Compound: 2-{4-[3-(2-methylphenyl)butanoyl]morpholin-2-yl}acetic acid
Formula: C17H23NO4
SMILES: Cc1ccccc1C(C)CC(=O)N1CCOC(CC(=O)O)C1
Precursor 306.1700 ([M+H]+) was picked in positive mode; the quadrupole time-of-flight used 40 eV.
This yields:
big peaks, above 30% of base peak: 119.086 [C9H11+]. mid-size peaks, 5-30%: 86.060 [C4H8NO+], 91.055 [C7H7+], 117.070 [C9H9+], 128.071 [C6H10NO2+]. small peaks, below 5%: 85.029 [C4H5O2+], 88.040 [C3H6NO2+], 100.076 [C5H10NO+], 103.055 [C8H7+], 105.070 [C8H9+], 110.061 [C6H8NO+], 146.082 [C6H12NO3+].
